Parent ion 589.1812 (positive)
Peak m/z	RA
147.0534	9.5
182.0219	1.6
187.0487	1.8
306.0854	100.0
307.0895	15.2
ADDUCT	[2M+Na]+
FORMULA	C15H13N3O3
FRAGMENTS	306.0854 C15H13N3NaO3+; 147.0534 C6H8N2NaO+
GROUPS	amide; methoxy; benzene ring; pyridine
SMILES	COc1cccnc1NC(=O)Cc1noc2ccccc12
INSTRUMENT	Bruker timsTOF Pro 2
COLLISION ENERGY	40 eV
CCS	245.6
